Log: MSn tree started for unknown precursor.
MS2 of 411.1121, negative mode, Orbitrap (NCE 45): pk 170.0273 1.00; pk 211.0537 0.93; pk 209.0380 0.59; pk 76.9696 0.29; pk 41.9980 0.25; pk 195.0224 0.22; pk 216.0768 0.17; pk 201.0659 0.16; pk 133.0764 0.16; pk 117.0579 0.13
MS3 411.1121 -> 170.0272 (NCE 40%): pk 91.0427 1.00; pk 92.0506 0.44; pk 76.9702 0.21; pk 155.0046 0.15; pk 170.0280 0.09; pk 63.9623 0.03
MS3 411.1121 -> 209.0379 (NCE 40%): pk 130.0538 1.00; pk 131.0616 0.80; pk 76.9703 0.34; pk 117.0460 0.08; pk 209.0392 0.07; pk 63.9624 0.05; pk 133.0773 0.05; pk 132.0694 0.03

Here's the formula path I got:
C20H19N4O4S- -(C13H11N3O2)-> C7H8NO2S-
C20H19N4O4S- -(C11H10N2O2)-> C9H9N2O2S-
Which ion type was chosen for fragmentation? [M-H]-. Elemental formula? C20H20N4O4S. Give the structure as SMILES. C(C)(=NNC(=O)c1c(-c2ccccc2)noc1C)c1ccc(NS(C)(=O)=O)cc1.
